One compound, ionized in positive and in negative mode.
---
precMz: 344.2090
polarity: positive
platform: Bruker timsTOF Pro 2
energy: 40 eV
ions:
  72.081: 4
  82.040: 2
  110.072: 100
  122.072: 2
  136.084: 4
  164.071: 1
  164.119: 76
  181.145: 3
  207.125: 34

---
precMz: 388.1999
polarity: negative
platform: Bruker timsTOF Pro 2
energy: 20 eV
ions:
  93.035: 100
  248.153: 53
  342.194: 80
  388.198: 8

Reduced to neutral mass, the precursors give 343.2017 from 344.2090 as [M+H]+, 343.2017 from 388.1999 as [M+HCOO]-.
formula	C18H25N5O2
fragments	from the [M+HCOO]- precursor, 342.194 C18H24N5O2-; 248.153 C12H18N5O-; 93.035 C6H5O-
name	3-(2-methyl-1-{5H,6H,7H-pyrrolo[2,1-c][1,2,4]triazol-3-yl}propyl)-1-(2-phenoxyethyl)urea
smiles	c1cccc(OCCNC(=O)NC(c2nnc3n2CCC3)C(C)C)c1
